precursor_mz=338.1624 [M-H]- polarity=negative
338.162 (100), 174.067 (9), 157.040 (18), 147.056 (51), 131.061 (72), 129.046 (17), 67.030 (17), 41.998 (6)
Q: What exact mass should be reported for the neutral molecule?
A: 339.1695
Q: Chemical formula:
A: C18H21N5O2
Q: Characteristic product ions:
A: 41.998 = cyanate
Q: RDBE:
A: 11
Q: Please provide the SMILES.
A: O=C(Cc1c[nH]c2cccnc12)NC1CC(Cn2cccn2)CC1O
Q: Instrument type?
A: Orbitrap ID-X, MSn scans merged into one pseudo-MS2
Q: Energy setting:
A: NCE 20/40/45/60 merged
